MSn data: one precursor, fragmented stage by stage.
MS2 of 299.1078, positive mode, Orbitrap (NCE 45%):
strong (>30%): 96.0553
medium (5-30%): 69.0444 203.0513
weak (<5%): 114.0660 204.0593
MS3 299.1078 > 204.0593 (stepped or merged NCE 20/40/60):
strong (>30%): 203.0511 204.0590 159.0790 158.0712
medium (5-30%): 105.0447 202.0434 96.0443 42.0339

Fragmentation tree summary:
C14H15N6S+ -(C4H5N3)-> C10H10N3S+
adduct: [M+H]+
formula: C14H14N6S
smiles: Cc1cc(SCc2cnn(C)n2)nc(-c2ccccn2)n1
